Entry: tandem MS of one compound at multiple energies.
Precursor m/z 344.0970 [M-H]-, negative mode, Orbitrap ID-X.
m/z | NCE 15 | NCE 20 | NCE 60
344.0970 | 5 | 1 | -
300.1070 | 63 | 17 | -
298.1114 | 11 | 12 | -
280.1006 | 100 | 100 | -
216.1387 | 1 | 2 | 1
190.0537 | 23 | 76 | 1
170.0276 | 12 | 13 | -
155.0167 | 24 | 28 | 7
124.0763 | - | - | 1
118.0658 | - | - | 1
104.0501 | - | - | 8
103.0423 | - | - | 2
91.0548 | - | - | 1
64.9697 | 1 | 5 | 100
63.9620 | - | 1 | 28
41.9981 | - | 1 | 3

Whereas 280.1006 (C14H18NO3S-) is the most intense fragment under gentle conditions, 64.9697 (HO2S-) prevails under harsh ones.
Q: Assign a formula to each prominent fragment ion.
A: 300.1070 C14H19FNO3S-; 280.1006 C14H18NO3S-; 190.0537 C7H12NO3S-; 170.0276 C7H8NO2S-; 155.0167 C7H7O2S-; 64.9697 HO2S-; 63.9620 O2S-
Q: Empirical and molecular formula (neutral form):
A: C15H20FNO5S
Q: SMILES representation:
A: Cc1cc(C(=O)O)c(F)c(S(=O)(=O)NCC2CCOCC2C)c1
